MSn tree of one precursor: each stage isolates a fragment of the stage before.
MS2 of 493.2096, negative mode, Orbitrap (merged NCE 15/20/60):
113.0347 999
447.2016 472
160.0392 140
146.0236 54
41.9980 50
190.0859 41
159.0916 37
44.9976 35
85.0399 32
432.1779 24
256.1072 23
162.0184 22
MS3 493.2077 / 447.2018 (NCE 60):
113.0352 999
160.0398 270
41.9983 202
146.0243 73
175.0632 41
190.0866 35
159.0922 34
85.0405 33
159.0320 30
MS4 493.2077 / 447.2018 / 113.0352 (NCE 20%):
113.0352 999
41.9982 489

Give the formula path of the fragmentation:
C26H29N4O6-, minus CH2O2 gives C25H27N4O4-, minus C21H22N2O2 gives C4H5N2O2-
{"adduct": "[M+HCOO]-", "formula": "C25H28N4O4", "smiles": "c12ccccc1c(CCNC(=O)C(C)NC(=O)c1cc3c(OC)ccc(OC)c3n1C)c[nH]2"}
